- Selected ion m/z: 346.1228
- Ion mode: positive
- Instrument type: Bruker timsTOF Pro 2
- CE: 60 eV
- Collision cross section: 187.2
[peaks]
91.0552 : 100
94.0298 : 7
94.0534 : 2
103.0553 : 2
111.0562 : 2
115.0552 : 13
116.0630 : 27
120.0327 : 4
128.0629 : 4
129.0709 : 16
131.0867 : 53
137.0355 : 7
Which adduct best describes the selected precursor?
[M+H]+
If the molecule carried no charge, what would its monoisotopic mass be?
345.1147
Determine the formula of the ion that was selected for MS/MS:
C17H20N3O3S+
Annotated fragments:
131.0867 C10H11+; 129.0709 C10H9+; 128.0629 C10H8+; 120.0327 C6H4N2O+; 116.0630 C9H8+; 115.0552 C9H7+; 94.0298 C5H4NO+; 91.0552 C7H7+
m/z 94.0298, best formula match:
C5H4NO+
The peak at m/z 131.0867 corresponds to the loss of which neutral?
C7H9N3O3S
Substructure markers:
91.0552 = benzyl/tropylium
Formula:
C17H19N3O3S
Degree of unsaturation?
10
What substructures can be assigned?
urea, benzene ring, pyridine
Substance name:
1-ethyl-N-(4-methanesulfonylpyridin-2-yl)-2,3-dihydro-1H-isoindole-2-carboxamide
Identify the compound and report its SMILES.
CCC1c2ccccc2CN1C(=O)Nc1cc(S(C)(=O)=O)ccn1
